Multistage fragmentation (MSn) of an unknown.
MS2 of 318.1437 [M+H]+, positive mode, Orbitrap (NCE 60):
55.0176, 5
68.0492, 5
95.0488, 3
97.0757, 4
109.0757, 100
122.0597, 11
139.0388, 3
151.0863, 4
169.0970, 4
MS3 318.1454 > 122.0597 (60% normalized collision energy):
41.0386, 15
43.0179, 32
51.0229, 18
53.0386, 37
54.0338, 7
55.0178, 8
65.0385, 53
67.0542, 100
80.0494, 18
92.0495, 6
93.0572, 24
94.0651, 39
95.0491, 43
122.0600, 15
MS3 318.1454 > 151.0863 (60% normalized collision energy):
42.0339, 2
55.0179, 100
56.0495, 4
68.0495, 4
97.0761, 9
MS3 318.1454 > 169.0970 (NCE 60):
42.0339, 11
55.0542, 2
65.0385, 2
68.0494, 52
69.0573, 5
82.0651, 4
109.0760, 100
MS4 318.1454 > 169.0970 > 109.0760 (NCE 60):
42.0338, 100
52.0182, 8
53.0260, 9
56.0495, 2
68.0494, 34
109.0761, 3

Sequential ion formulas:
C16H20N3O4+ -(C9H12N2O3)-> C7H8NO+
C16H20N3O4+ -(C8H9NO3)-> C8H11N2O+
What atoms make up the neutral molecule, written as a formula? C16H19N3O4. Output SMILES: Cc1nn(C)cc1CCC(=O)N1CCc2occc2C1C(=O)O.
